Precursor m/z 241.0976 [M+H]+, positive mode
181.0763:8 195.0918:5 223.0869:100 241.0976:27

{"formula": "C14H12N2O2", "rdbe": "10", "np_class": "Alkaloids; Tryptophan alkaloids; Carboline alkaloids", "smiles": "c1cnc(CCC(=O)O)c2[nH]c3ccccc3c12", "name": "3-(9H-pyrido(3,4-b)indol-1-yl)propanoic acid", "instrument": "Orbitrap ID-X", "collision_energy": "NCE 30"}
